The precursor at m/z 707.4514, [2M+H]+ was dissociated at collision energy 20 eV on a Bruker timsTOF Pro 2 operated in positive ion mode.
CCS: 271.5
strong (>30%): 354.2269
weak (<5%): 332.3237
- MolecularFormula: C20H27N5O
- What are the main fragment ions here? 354.2269 C20H28N5O+
